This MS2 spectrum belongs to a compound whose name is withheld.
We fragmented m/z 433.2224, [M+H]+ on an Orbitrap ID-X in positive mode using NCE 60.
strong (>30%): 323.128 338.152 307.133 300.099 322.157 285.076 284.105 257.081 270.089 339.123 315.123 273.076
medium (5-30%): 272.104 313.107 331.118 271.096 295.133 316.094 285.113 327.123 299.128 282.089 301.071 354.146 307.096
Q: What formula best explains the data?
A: C24H32O7
Q: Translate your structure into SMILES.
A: COc1cc2c(c(OC)c1OC)-c1c(cc(OC)c(OC)c1OC)CC(C)(O)C(C)C2
Q: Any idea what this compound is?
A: Schisandrin
Q: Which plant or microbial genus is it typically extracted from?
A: Schisandra
